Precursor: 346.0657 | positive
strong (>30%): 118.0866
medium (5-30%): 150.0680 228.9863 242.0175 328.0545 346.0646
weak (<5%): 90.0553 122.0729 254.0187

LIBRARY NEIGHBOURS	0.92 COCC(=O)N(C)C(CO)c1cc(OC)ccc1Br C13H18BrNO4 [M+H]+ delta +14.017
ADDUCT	[M+H]+
FORMULA	C14H20BrNO4
NEUTRAL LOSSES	H2O (water) to 328.0545
SMILES	CCOCC(=O)N(C)C(CO)c1cc(OC)ccc1Br
NAME	N-[1-(2-bromo-5-methoxyphenyl)-2-hydroxyethyl]-2-ethoxy-N-methylacetamide
INSTRUMENT	Bruker timsTOF Pro 2
COLLISION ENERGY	20 eV
CCS	168.7
